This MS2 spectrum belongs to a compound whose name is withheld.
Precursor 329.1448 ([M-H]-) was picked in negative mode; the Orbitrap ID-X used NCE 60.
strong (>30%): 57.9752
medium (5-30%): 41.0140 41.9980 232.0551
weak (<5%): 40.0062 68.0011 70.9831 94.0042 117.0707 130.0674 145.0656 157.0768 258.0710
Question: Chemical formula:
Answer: C17H22N4OS
Question: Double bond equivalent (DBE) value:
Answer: 9
Question: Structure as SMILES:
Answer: Cc1ccccc1Cc1n[nH]c(SCCN2CCCC2)nc1=O
